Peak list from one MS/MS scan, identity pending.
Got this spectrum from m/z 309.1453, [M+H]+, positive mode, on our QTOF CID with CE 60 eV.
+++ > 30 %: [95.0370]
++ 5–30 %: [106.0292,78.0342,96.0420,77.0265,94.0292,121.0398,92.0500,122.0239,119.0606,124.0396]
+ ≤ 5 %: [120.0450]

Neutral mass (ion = [M+H]+): 309.1453 - 1.0073 = 308.1380 Da.
Filtering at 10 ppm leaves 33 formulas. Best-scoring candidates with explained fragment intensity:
C15H20N2O5 +2.6 ppm, 95%
C13H17FN6O2 -5.4 ppm, 95%
C14H21N4O2P -7.1 ppm, 95%
Candidate C15H20N2O5 preferred (+2.6 ppm, RDBE 7); candidates such as C13H17FN6O2 achieve the same coverage only with more heteroatom kinds.
Annotated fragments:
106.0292 C6H4NO+, loss of C9H17NO4
95.0370 C5H5NO+, loss of C10H16NO4
94.0292 C5H4NO+, loss of C10H17NO4
78.0342 C5H4N+, loss of C10H17NO5
77.0265 C5H3N+, loss of C10H18NO5
Annotated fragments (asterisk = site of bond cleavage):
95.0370 *c1cc[nH]c(=O)c1
94.0292 *c1cc[nH]c(=O)c1
Confirmed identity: 3-ethoxy-2,2-dimethyl-1-(2-oxo-1,2-dihydropyridine-4-amido)cyclobutane-1-carboxylic acid, C15H20N2O5, CCOC1CC(NC(=O)c2cc[nH]c(=O)c2)(C(=O)O)C1(C)C
